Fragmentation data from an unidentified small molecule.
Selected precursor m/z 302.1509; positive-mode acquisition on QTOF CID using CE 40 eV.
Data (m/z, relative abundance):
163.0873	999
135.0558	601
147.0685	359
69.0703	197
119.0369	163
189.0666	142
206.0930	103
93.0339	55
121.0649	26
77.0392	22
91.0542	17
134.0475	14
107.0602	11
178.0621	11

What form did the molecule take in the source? [M+H]+
State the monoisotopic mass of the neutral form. 301.1426
Ion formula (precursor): C16H20N3O3+
Which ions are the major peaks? 206.0930 C10H12N3O2+, 189.0666 C10H9N2O2+, 163.0873 C9H11N2O+, 135.0558 C7H7N2O+, 93.0339 C6H5O+, 69.0703 C5H9+
Identify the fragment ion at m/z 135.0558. C7H7N2O+
The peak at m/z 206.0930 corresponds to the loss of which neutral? C6H8O
Informative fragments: 77.0392 = phenyl
Predicted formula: C16H19N3O3
Compute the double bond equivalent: 9
Functional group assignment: amide, benzene ring
Resolved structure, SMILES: c1(-c2ccc(OCC)cc2)nnc(NC(=O)C2CCCC2)o1
